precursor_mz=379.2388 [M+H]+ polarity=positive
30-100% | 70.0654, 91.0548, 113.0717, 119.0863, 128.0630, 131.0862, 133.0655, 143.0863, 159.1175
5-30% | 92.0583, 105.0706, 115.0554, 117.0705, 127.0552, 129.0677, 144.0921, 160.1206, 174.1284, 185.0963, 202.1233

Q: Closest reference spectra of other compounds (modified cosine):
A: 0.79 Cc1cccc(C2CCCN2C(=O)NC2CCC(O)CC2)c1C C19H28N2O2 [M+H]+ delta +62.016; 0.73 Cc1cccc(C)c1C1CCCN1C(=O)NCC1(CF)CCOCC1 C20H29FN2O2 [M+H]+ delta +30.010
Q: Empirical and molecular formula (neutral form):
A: C24H30N2O2
Q: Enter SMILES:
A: Cc1cccc(C)c1C1CCCN1C(=O)NC(c1ccccc1)C1CCOC1
Q: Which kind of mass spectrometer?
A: Bruker timsTOF Pro 2
Q: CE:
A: 40 eV
Q: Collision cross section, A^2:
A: 184.1
